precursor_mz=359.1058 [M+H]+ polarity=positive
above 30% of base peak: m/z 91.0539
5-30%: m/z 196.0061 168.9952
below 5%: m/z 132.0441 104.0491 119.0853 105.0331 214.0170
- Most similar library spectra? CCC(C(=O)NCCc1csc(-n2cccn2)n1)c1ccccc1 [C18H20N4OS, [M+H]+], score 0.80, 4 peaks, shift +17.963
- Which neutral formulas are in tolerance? C18H18N2O4S (-0.6 ppm), C14H22F3O3PS (+1.6 ppm), C10H17ClF6N4O (-2.7 ppm); 61 CHNOPSFCl formulas within 5 ppm
- Based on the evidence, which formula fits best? C18H18N2O4S
- Give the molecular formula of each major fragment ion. 196.0061 C8H6NO3S+; 168.9952 C7H5O3S+; 91.0539 C7H7+
- Which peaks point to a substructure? 91.0539 = benzyl/tropylium
- Which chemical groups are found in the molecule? amide, lactam, sulfonamide, benzene ring
- Best-matching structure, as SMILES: CC(Cc1ccccc1)NC(=O)CN1C(=O)c2ccccc2S1(=O)=O
- MS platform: Orbitrap ID-X
- Energy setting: NCE 60%
